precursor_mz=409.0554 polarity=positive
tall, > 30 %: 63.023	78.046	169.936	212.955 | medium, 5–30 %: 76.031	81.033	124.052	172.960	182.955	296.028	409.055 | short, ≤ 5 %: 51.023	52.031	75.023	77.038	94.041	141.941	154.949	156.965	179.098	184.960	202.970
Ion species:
[M+H]+
Assigned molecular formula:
C18H18BrFN2O3
Q: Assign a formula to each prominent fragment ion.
296.028 C13H15BrNO2+; 212.955 C8H6BrO2+; 169.936 C6H3BrO+; 78.046 C6H6+; 63.023 C5H3+
Structure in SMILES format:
COc1ccc(Br)c(C(=O)N2CCC(COc3ccc(F)cn3)C2)c1
Instrument:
Orbitrap ID-X, MSn scans merged into one pseudo-MS2
CE:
merged NCE 20/30/40/60
